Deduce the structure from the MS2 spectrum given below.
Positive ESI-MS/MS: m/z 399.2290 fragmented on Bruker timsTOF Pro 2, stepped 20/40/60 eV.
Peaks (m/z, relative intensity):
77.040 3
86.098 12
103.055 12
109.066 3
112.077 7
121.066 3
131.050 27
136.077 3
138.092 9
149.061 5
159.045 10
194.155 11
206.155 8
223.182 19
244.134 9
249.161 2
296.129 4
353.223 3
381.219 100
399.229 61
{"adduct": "[M+H]+", "neutral_losses": "H2O (water) to 381.219", "formula": "C23H30N2O4", "smiles": "O=C(O)c1ccccc1CCC(=O)N1CCC2(CC1)CC2C(=O)N1CCCCC1"}
